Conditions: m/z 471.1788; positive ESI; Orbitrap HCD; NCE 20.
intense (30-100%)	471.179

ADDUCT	[M+H]+
NEUTRAL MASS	470.1714
FORMULA	C22H23FN6O5
